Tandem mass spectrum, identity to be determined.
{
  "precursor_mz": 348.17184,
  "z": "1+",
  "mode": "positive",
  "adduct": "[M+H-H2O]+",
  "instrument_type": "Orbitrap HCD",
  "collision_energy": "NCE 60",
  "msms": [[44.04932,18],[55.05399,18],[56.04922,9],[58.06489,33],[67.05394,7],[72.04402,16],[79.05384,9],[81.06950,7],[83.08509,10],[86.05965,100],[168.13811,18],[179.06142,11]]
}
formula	C18H24FN3O4
smiles	NC(=O)c1cc(NC(=O)N2CCOCC2C2CCCCC2O)ccc1F
